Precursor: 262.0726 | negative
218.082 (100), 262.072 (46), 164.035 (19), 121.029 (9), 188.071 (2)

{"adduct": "[M-H]-", "candidate_formulas": "C13H13NO5 (+1.9 ppm), C10H14FNO6 (-2.4 ppm), C11H15F2NO2S (+2.7 ppm); 18 CHNOPSFCl formulas within 10 ppm", "formula": "C13H13NO5", "precursor_ion": "C13H12NO5-", "fragments": "218.082 C12H12NO3-; 164.035 C8H6NO3-; 121.029 C7H5O2-", "neutral_losses": "CO2 (carbon dioxide) to 218.082", "smiles": "O=C(O)C1CCN(C(=O)c2ccc3c(c2)OCO3)C1", "name": "1-(1,3-dioxaindane-5-carbonyl)pyrrolidine-3-carboxylic acid", "instrument": "Bruker timsTOF Pro 2", "collision_energy": "20 eV", "ccs": "176.2"}
